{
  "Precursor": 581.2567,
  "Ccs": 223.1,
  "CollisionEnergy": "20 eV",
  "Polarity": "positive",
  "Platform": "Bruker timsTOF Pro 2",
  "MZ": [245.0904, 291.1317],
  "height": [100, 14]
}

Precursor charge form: [2M+H]+
Predicted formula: C13H17F3N2O2
